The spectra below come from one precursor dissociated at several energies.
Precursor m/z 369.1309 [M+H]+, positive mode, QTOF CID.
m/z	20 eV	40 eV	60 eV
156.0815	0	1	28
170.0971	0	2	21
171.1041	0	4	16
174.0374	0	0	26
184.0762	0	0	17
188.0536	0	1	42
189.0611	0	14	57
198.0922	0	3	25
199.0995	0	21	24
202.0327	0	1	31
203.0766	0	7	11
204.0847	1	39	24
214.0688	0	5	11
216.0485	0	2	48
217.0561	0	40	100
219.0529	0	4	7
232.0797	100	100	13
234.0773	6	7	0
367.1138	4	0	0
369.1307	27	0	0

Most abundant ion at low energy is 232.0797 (C13H14NOS+); at high energy it is 217.0561 (C12H11NOS+).
1. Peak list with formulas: 232.0797 C13H14NOS+; 217.0561 C12H11NOS+; 216.0485 C12H10NOS+; 214.0688 C13H12NS+; 204.0847 C12H14NS+; 203.0766 C12H13NS+; 189.0611 C11H11NS+; 188.0536 C11H10NS+
2. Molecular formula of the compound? C17H24N2O3S2
3. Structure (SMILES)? O=S(C)(=O)CCCNC(=O)c1c(-n2c(C)ccc2C)sc(C)c1C
